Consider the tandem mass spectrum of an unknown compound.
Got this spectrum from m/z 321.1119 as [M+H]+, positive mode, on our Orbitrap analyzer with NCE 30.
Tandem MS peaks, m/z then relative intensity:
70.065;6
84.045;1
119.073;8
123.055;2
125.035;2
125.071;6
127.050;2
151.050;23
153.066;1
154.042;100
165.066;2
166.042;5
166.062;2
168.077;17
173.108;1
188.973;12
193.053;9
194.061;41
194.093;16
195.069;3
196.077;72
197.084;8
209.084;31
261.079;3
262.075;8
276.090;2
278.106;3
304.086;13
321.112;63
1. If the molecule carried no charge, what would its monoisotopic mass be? 320.1040
2. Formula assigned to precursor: C15H18ClN4O2+
3. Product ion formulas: 209.084 C11H14ClN2+, 154.042 C8H9ClN+, 151.050 C7H7N2O2+
4. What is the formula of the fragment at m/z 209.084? C11H14ClN2+
5. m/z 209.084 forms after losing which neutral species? C4H4N2O2
6. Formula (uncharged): C15H17ClN4O2
7. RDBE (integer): 9
8. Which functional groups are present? tertiary amine; aniline nitrogen; benzene ring; piperazine; pyrimidine; aryl chloride
9. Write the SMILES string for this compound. c1(N2CCN(Cc3cc(=O)[nH]c(=O)[nH]3)CC2)ccc(Cl)cc1
10. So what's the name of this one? 6-{[4-(4-chlorophenyl)-1-piperazinyl]methyl}-2,4(1H,3H)-pyrimidinedione
